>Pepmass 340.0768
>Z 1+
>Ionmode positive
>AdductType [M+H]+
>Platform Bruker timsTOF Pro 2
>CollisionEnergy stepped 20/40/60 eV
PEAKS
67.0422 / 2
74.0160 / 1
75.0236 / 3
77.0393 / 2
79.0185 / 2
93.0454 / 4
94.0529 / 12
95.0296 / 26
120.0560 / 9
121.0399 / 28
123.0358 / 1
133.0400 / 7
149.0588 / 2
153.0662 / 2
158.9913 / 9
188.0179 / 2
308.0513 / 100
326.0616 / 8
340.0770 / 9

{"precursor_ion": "C14H15FN3O4S+", "fragments": "308.0513 C13H11FN3O3S+; 121.0399 C6H5N2O+; 95.0296 C6H4F+", "formula": "C14H14FN3O4S", "groups": "ester; methoxy; sulfonamide; benzene ring; pyrazole; aryl fluoride", "smiles": "C1(c2cc(C(=O)OC)[nH]n2)CN(S(=O)(=O)c2cccc(F)c2)C1"}
